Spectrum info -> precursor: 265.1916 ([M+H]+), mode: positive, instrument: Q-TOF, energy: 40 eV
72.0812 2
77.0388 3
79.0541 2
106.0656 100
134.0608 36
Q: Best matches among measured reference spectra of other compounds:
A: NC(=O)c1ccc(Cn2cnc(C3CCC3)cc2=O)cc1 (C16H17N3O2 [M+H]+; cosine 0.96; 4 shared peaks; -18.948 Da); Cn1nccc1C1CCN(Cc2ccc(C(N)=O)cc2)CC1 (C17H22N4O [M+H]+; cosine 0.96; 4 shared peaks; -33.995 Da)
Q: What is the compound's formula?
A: C15H24N2O2
Q: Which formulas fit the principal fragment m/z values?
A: 134.0608 C8H8NO+, 106.0656 C7H8N+, 77.0388 C6H5+
Q: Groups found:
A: amide, alcohol, tertiary amine, benzene ring
Q: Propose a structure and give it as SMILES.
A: CC(C)N(Cc1ccc(C(N)=O)cc1)CC(C)(C)O
